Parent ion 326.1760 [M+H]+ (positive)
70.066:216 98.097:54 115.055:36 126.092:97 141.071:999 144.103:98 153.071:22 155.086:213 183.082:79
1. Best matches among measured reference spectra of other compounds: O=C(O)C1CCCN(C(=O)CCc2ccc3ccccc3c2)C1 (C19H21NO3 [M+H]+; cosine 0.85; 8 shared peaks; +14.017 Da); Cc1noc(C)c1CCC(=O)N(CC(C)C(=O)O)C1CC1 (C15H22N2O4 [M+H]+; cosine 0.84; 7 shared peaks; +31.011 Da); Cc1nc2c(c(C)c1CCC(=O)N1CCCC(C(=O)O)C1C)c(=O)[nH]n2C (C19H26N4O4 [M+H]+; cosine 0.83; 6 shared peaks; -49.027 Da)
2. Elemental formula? C20H23NO3
3. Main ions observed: 183.082 C13H11O+, 155.086 C12H11+, 144.103 C7H14NO2+, 141.071 C11H9+, 126.092 C7H12NO+, 98.097 C6H12N+, 70.066 C4H8N+
4. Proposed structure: CC(CN(C(=O)CCc1ccc2ccccc2c1)C1CC1)C(=O)O
5. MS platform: Bruker timsTOF Pro 2
6. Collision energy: 40 eV
7. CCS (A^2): 170.2
